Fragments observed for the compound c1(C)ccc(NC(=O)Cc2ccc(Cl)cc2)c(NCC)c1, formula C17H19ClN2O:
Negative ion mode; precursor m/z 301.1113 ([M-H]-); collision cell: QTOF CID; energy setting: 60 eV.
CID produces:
120.070 / 3 <C7H8N2->
121.077 / 24 <C7H9N2->
125.015 / 3
131.061 / 100 <C8H7N2->
145.076 / 22 <C9H9N2->
146.048 / 18 <C8H6N2O->
147.057 / 52
150.996 / 13 <C8H4ClO->
Collision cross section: 177.4
